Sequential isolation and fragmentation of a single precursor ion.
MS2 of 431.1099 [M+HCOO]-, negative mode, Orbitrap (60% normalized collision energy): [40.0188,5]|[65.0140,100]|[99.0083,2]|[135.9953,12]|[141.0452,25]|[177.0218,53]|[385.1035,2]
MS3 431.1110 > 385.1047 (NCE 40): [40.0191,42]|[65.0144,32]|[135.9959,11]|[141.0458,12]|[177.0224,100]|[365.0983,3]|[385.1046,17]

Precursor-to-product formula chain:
C18H19ClF3N4O3- -(CH2O2)-> C17H17ClF3N4O-
formula: C17H18ClF3N4O
smiles: FC(F)(F)CN1CCC(CNC(=O)c2cc(-c3ccccc3Cl)n[nH]2)C1
